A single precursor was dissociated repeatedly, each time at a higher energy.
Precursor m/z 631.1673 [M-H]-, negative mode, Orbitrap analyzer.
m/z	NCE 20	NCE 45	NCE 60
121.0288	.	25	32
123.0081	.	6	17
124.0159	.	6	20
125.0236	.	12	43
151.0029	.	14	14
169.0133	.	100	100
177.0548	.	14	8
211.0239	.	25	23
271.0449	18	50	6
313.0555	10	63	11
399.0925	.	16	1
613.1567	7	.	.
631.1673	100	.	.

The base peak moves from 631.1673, C30H31O15-, at the lowest energy to 169.0133, C7H5O5-, at the highest.
{"fragments": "399.0925 C17H19O11-; 313.0555 C13H13O9-; 271.0449 C11H11O8-; 211.0239 C9H7O6-; 177.0548 C10H9O3-; 169.0133 C7H5O5-; 151.0029 C7H3O4-; 125.0236 C6H5O3-", "formula": "C30H32O15", "class": "Lipids and lipid-like molecules / Prenol lipids", "name": "galloylpaeoniflorin", "smiles": "CC12CC3(O)OC(O1)C1(COC(=O)c4ccccc4)C3CC21OC1OC(COC(=O)c2cc(O)c(O)c(O)c2)C(O)C(O)C1O", "reported_from": "Paeonia lactiflora, Paeonia suffruticosa, Paeonia veitchii and others"}
